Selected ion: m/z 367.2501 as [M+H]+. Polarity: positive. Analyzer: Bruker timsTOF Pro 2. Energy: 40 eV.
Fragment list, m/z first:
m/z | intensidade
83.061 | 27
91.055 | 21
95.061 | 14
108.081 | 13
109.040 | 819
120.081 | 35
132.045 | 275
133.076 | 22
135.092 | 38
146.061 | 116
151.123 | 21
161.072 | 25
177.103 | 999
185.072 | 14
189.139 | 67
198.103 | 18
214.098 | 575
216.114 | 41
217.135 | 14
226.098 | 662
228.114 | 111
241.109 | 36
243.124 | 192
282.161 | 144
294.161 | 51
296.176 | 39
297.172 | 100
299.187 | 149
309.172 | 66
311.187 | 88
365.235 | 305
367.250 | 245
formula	C22H30N4O
smiles	C(C)(C)CN1Cc2cccc(NC(=O)c3cnn(C4CCCC4)c3C)c2C1
name	1-cyclopentyl-5-methyl-N-[2-(2-methylpropyl)-2,3-dihydro-1H-isoindol-4-yl]-1H-pyrazole-4-carboxamide
